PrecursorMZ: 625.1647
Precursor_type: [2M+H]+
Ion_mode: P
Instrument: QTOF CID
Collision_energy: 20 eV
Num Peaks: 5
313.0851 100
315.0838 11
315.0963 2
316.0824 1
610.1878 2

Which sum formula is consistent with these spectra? C13H16N2O5S
Product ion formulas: 313.0851 C13H17N2O5S+
